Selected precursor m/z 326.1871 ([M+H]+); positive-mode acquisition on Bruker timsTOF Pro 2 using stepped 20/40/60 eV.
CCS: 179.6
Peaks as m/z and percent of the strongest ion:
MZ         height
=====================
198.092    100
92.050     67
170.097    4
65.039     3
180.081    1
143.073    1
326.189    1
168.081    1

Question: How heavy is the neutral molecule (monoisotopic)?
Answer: 325.1790
Question: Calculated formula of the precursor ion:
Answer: C19H24N3O2+
Question: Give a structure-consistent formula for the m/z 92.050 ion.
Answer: C6H6N+
Question: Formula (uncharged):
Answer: C19H23N3O2
Question: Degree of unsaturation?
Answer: 10
Question: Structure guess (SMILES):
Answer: O=C1NCCCCC1NCc1ccc(OCc2ccncc2)cc1
